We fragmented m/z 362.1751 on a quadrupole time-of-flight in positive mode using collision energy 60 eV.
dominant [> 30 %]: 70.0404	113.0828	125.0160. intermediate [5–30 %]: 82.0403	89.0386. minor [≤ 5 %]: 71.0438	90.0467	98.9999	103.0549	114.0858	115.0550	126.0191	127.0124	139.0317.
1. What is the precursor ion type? [M+H]+
2. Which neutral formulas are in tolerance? C23H23NO3 (+0.1 ppm), C18H24ClN5O (+2.5 ppm), C13H29F2N3O2S2 (+2.5 ppm), C15H30ClF2NO2S (+6.8 ppm); 62 CHNOPSFCl formulas within 10 ppm
3. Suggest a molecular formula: C18H24ClN5O
4. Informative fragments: 125.0160 = chlorobenzyl
5. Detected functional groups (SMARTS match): urea; benzene ring; aryl chloride
6. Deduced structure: CN(Cc1nnc[nH]1)C(=O)NC1CCCCCC1c1ccc(Cl)cc1
